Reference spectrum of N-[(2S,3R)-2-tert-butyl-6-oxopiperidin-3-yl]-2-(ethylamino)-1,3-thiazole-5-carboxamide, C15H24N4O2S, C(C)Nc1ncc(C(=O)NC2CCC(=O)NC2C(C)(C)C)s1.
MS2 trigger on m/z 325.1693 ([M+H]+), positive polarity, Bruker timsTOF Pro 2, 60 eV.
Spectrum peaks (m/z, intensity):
127.0330:999 C5H7N2S+ / 99.0018:295 C3H3N2S+ / 155.0280:177 C6H7N2OS+ / 101.0175:87 C3H5N2S+ / 97.9940:78 C3H2N2S+ / 71.9912:71 / 100.0221:67 / 83.0613:57 C4H7N2+
